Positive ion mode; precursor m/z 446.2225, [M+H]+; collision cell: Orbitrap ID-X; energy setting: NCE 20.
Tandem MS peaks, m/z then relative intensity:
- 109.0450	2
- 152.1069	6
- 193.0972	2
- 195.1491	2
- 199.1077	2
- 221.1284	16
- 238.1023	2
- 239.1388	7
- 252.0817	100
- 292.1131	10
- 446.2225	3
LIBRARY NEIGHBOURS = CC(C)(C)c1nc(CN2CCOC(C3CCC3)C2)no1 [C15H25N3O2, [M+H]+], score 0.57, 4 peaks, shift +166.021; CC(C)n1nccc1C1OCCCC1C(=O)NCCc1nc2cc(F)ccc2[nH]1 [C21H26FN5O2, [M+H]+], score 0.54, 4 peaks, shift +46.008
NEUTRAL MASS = 445.2166
CANDIDATE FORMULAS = C18H36FNO8S (+1.5 ppm), C27H28FN3O2 (-3.0 ppm), C18H30F2N7O2P (-3.2 ppm); 66 CHNOPSFCl formulas within 5 ppm
FORMULA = C27H28FN3O2
FRAGMENTS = 292.1131 C19H15FNO+; 252.0817 C16H11FNO+; 221.1284 C12H17N2O2+; 152.1069 C9H14NO+
DIAGNOSTIC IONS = 109.0450 = fluorobenzyl
SMILES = C12CCN(C(=O)c3cc4ccccc4n3Cc3ccccc3F)CC1CCC(=O)N2C1CC1
